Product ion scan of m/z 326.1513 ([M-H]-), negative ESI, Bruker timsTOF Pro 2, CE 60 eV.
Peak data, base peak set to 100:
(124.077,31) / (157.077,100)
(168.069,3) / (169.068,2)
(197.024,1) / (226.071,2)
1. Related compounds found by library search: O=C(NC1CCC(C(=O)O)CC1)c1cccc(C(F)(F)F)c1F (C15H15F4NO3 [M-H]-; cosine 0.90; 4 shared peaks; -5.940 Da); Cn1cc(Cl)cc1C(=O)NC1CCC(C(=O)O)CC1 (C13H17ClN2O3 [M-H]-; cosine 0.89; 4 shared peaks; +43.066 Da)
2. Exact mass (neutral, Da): 327.1583
3. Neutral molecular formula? C18H21N3O3
4. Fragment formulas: 157.077 C10H9N2-; 124.077 C7H10NO-
5. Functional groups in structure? carboxylic acid, amide, benzene ring
6. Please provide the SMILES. Cc1nc2ccc(C(=O)NC3CCC(C(=O)O)CC3)cc2nc1C
